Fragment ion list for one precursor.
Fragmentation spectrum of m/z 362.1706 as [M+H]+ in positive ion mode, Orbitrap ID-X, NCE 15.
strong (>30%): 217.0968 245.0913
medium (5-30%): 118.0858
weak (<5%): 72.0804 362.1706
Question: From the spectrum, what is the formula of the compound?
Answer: C18H23N3O5
Question: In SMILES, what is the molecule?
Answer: CC(C)C(NC(=O)C(C(C)C)n1c(=O)[nH]c2ccccc2c1=O)C(=O)O
Question: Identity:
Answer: (S)-2-((S)-2-(2,4-dioxo-1,2-dihydroquinazolin-3(4H)-yl)-3-methylbutanamido)-3-methylbutanoic acid
